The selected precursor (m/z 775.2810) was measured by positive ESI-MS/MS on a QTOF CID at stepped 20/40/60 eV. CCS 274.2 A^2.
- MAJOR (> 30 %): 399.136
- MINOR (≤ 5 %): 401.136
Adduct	[2M+Na]+
Formula	C19H24N2O4S
Rdbe	9
